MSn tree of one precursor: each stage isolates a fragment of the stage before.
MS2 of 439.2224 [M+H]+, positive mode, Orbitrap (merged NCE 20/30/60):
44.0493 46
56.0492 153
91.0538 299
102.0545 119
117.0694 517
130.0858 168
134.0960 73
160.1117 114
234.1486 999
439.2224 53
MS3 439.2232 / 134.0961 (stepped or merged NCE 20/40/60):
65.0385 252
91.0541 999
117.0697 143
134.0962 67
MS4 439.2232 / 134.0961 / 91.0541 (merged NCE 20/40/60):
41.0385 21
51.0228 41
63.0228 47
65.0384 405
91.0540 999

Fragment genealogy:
C25H31N2O5+, minus C16H19NO5 gives C9H12N+, minus C2H5N gives C7H7+
Provide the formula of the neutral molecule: C25H30N2O5. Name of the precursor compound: quinapril. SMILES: CCOC(=O)C(CCc1ccccc1)NC(C)C(=O)N1Cc2ccccc2CC1C(=O)O.
